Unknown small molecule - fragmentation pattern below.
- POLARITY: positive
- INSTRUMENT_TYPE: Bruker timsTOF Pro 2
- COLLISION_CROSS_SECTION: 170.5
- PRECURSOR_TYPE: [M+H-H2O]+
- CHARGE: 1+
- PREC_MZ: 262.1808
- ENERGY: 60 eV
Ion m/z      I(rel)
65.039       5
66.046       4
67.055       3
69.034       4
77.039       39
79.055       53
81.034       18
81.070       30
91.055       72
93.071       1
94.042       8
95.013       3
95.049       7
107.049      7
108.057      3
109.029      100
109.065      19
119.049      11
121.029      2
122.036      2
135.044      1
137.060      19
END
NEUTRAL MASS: 279.1834
PRECURSOR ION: C16H24NO2+
FRAGMENTS: 109.029 C6H5O2+; 91.055 C7H7+; 81.070 C6H9+; 79.055 C6H7+; 77.039 C6H5+
FORMULA: C16H25NO3
RDBE: 5
GROUPS: amide; alcohol; furan
SMILES: c1cc(C(C)C)c(C(=O)NCC2(O)CCCC2(C)C)o1
